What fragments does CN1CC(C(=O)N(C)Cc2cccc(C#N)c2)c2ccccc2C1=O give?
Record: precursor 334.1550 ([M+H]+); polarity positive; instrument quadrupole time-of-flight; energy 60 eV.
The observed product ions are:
minor, 0-5%: 90.0340; 132.0445; 142.0663; 146.0600 | intermediate, 5-30%: 91.0543; 105.0337; 118.0657; 119.0492; 134.0367; 145.0532; 147.0689; 160.0762; 175.0630 | dominant, 30-100%: 89.0385; 116.0498
